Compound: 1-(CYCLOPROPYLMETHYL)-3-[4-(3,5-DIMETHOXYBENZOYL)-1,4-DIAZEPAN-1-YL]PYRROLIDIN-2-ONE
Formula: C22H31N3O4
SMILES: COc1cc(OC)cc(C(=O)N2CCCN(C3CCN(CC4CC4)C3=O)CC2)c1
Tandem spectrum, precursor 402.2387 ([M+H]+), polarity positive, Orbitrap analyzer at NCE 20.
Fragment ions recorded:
165.0545:4[C9H9O3+] 195.1489:4[C11H19N2O+] 220.1809:3[C13H22N3+] 222.1123:11[C12H16NO3+] 236.1755:3[C13H22N3O+] 291.1702:11[C16H23N2O3+] 402.2382:100[C22H32N3O4+]
